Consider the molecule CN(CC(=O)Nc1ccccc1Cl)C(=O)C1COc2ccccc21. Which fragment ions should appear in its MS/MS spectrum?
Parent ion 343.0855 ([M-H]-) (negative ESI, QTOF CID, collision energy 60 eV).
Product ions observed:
strong (>30%): 126.0109
medium (5-30%): 90.0353 119.0498
weak (<5%): 117.0341 133.0655 144.0428 147.0456 173.0485
CCS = 181.4
